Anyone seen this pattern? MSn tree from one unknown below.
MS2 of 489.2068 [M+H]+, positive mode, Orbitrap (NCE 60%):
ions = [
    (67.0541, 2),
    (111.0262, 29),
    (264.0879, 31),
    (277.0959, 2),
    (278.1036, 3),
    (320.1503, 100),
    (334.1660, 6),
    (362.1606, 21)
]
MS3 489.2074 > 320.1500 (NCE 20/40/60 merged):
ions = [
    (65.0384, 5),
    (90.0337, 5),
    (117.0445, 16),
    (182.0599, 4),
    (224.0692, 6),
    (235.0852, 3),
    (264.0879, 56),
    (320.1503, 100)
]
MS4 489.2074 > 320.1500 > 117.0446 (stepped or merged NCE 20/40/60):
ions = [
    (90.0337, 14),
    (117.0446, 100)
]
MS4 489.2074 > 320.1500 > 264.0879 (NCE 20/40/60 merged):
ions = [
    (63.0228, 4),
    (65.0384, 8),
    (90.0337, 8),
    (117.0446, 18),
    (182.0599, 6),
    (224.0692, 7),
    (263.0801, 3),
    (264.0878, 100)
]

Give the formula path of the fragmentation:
C26H29N6O2S+ -(C8H11NOS)-> C18H18N5O+ -(C4H8)-> C14H10N5O+
Formula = C26H28N6O2S
Smiles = CCCCOc1ccc(-c2cc3c4nnc(CCC(=O)NCCc5cccs5)n4ccn3n2)cc1
